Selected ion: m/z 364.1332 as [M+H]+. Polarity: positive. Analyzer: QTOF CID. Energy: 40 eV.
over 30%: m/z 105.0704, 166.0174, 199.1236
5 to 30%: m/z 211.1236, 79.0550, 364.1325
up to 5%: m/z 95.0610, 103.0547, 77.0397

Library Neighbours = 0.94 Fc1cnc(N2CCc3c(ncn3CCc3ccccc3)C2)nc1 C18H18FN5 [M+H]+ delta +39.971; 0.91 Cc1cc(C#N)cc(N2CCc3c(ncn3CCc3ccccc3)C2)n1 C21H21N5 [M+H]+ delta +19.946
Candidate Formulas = C15H15F2N7O2 (+1.1 ppm), C12H16F3N7O3 (-2.1 ppm), C20H18ClN5 (+2.3 ppm), C10H15F6N7O (+4.7 ppm), C15H24ClFN3O2P (-5.4 ppm); 93 CHNOPSFCl formulas within 10 ppm
Formula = C20H18ClN5
Smiles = N#Cc1ccnc(N2CCc3c(ncn3CCc3ccccc3)C2)c1Cl
